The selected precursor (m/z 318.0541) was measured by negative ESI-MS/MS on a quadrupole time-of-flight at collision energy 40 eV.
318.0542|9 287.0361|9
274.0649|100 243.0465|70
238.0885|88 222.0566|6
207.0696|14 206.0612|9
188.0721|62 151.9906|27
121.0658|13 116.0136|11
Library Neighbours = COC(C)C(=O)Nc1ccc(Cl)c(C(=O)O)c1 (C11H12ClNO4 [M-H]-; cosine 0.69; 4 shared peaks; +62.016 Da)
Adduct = [M-H]-
Candidate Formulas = C16H14ClNO4 (+0.8 ppm), C9H14ClN7O2S (-1.4 ppm), C11H17ClF3NO2S (-2.1 ppm), C9H10F5N3O4 (+7.0 ppm), C9H13N5O6S (+8.5 ppm); 75 CHNOPSFCl formulas within 10 ppm
Formula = C16H14ClNO4
Groups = carboxylic acid, amide, methoxy, benzene ring, aryl chloride
Smiles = N(C(=O)c1cccc(COC)c1)c1ccc(C(=O)O)c(Cl)c1
Name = 2-chloro-4-[3-(methoxymethyl)benzamido]benzoic acid
